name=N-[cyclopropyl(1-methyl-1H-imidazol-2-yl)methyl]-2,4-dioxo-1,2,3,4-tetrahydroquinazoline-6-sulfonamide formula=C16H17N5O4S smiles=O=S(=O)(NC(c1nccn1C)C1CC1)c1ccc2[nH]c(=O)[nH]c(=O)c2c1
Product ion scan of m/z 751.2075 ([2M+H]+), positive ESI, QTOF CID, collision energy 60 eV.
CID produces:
135.103 15
135.092 100 C8H11N2+
135.088 33
133.077 3 C8H9N2+
78.036 17
CCS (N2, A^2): 249.8
